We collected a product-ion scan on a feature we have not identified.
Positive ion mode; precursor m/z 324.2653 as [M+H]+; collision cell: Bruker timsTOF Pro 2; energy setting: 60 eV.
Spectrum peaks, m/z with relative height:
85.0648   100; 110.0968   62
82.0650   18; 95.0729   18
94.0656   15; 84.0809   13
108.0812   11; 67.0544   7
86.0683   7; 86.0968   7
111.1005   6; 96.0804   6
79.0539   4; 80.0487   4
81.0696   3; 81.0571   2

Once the [M+H]+ adduct is accounted for, M = 324.2653 - 1.0073 = 323.2580 Da.
10 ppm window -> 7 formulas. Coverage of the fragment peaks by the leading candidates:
C11H33N9S +0.2 ppm, 42%
C18H33N3O2 +2.3 ppm, 95%
C11H30FN9O +7.1 ppm, 50%
C13H31F2N7 -8.9 ppm, 50%
C16H32F3N3 +9.9 ppm, 42%
Highest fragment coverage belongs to C18H33N3O2, which deviates by +2.3 ppm and has RDBE 4.
Taking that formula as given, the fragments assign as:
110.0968 C7H12N+, loss of C11H22N2O2
108.0812 C7H10N+, loss of C11H24N2O2
95.0729 C6H9N+, loss of C12H25N2O2
94.0656 C6H8N+, loss of C12H26N2O2
85.0648 C5H9O+, loss of C13H25N3O
84.0809 C5H10N+, loss of C13H24N2O2; tetrahydropyridinium (piperidine type)
82.0650 C5H8N+, loss of C13H26N2O2
Portions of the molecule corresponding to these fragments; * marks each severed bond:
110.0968 *CC1(*)CCN(C)CC1
108.0812 *CC1(*)CCN(C)CC1
95.0729 *C1(*)CCN(C)CC1
94.0656 *C1(*)CCN(C)CC1
Solution: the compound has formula C18H33N3O2 and SMILES CC1CCOC1C(=O)NCC1(N2CCCCC2)CCN(C)CC1.
This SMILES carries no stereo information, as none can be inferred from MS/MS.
